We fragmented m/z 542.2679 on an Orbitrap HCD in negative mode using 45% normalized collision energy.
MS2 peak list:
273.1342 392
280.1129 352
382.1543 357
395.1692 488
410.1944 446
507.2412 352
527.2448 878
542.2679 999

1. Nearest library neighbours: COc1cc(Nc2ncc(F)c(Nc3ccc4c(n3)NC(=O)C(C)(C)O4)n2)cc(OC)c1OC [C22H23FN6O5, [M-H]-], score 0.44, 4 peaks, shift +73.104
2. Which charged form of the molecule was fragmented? [M-H]-
3. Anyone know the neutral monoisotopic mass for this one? 543.2769
4. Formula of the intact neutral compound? C27H35F2N7O3
5. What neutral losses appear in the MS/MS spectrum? CH3 (a methyl radical) to 527.2448
6. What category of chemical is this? Organoheterocyclic compounds > Pyrimidodiazepines
7. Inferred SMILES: COc1cc(C(=O)NC2CCN(C)CC2)ccc1Nc1ncc2c(n1)N(C1CCCC1)CC(F)(F)C(=O)N2C
